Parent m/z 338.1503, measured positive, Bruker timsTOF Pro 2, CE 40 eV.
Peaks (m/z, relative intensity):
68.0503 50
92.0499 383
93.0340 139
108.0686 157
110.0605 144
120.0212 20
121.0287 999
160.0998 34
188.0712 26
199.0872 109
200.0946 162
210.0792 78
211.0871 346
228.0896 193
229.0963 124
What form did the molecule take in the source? [M+H]+
Neutral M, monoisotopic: 337.1426
The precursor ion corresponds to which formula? C19H20N3O3+
Propose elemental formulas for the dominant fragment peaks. 228.0896 C13H12N2O2+; 211.0871 C13H11N2O+; 200.0946 C12H12N2O+; 121.0287 C7H5O2+; 110.0605 C6H8NO+; 108.0686 C6H8N2+; 93.0340 C6H5O+; 92.0499 C6H6N+
Write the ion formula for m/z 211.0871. C13H11N2O+
What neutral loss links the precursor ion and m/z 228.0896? C6H8NO
Which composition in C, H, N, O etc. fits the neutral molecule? C19H19N3O3
What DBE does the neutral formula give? 12
Substructures: amide; benzene ring; pyridine
Resolved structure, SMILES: Cc1cccnc1NC(=O)c1cccc(OCc2c(C)noc2C)c1
